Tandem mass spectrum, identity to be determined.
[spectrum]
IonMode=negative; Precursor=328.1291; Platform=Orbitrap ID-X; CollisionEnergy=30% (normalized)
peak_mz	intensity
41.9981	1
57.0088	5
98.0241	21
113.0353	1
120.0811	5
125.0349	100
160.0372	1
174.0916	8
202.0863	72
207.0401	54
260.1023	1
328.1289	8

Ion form [M-H]-; neutral M computed as 328.1291 + 1.0073 = 329.1364.
5 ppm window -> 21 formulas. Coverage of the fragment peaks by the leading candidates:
C11H20N7O3P -0.4 ppm, 80%
C12H20ClN7O2 -1.0 ppm, 80%
C10H16FN9O3 +1.1 ppm, 80%
C17H19N3O4 -3.6 ppm, 100%
Best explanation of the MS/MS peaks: C17H19N3O4 (-3.6 ppm, RDBE 10).
Annotated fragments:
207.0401 C9H7N2O4-, loss of C8H11N
202.0863 C12H12NO2-, loss of C5H6N2O2
174.0916 C11H12NO-, loss of C6H6N2O3
125.0349 C5H5N2O2-, loss of C12H13NO2
120.0811 C8H10N-, loss of C9H8N2O4
98.0241 C4H4NO2-, loss of C13H14N2O2
57.0088 CHN2O-, loss of C16H17NO3
Assign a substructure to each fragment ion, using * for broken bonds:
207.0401 *C(=O)CCC(=O)NNC(=O)c1ccco1
202.0863 *C(=O)CCC(=O)Nc1ccc(C)cc1C
174.0916 *CCC(=O)Nc1ccc(C)cc1C
125.0349 *NNC(=O)c1ccco1
Solution: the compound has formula C17H19N3O4 and SMILES Cc1ccc(NC(=O)CCC(=O)NNC(=O)c2ccco2)c(C)c1.
